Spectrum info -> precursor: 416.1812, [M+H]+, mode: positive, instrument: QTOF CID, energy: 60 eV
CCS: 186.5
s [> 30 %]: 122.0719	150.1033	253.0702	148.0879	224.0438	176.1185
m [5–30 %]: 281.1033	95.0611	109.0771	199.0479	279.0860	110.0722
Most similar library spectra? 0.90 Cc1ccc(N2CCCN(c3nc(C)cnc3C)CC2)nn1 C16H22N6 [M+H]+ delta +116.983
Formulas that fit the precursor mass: C20H20F3N7 (+1.7 ppm), C14H25N9O4S (-2.6 ppm), C16H28F3N3O4S (-3.2 ppm), C16H23F2N7O4 (-9.7 ppm); 122 CHNOPSFCl formulas within 10 ppm
What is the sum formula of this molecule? C20H20F3N7
Which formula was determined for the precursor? C20H21F3N7+
What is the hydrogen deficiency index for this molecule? 13
Candidate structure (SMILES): Cc1ccc(N2CCCN(c3cc(C(F)(F)F)nc(-c4ccccn4)n3)CC2)nn1
